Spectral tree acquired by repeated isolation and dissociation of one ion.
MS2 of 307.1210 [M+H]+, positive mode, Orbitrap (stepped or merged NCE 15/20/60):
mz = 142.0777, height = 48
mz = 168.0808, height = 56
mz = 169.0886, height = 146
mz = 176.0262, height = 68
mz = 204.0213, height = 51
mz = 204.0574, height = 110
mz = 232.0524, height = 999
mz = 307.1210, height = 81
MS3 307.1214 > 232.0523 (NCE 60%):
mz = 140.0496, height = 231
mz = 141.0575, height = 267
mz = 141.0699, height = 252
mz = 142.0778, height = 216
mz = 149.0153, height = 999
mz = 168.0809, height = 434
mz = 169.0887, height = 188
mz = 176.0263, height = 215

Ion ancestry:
C16H20ClN2O2+ -(C3H9NO)-> C13H11ClNO+
{"formula": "C16H19ClN2O2", "smiles": "c1(-c2ccc(Cl)cc2)cc(C(=O)NCCOC)n(CC)c1"}
